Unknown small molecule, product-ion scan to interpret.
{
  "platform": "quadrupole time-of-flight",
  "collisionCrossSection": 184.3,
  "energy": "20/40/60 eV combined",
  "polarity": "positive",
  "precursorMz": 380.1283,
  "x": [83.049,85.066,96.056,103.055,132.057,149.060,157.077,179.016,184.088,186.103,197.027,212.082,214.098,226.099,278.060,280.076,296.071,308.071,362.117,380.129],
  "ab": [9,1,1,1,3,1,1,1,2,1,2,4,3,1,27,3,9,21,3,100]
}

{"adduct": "[M+H]+", "neutral_mass": "379.1202", "fragments": "308.071 C13H14N3O4S+; 296.071 C12H14N3O4S+; 280.076 C12H14N3O3S+; 278.060 C12H12N3O3S+; 83.049 C5H7O+", "formula": "C17H21N3O5S", "groups": "carboxylic acid; aniline nitrogen; sulfonamide; benzene ring; pyrazole", "smiles": "CCc1ccc(S(=O)(=O)Nc2ccn(C3CCOCC3)n2)cc1C(=O)O", "name": "2-ethyl-5-{[1-(oxan-4-yl)-1H-pyrazol-3-yl]sulfamoyl}benzoic acid"}
